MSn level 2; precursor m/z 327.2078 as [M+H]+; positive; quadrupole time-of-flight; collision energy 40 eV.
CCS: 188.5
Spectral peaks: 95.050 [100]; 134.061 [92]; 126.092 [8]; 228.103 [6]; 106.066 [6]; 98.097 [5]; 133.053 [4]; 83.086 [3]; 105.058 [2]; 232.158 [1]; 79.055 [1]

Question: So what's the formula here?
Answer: C20H26N2O2
Question: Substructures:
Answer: amide, aniline nitrogen, benzene ring, piperidine, furan
Question: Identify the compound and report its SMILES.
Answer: Cc1ccc(CNc2ccc(C(=O)N3CCCCC3C)cc2C)o1
